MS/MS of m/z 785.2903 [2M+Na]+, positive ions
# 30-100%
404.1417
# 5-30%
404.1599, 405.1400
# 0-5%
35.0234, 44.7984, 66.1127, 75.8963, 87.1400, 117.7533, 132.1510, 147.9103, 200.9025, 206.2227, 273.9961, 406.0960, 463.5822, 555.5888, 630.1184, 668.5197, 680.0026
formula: C21H20FN3O3
smiles: Cc1occc1C(=O)NC1CCN(C(=O)c2cc(F)cc3cccnc23)CC1
instrument: Bruker timsTOF Pro 2
collision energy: stepped 20/40/60 eV
ccs: 282.6
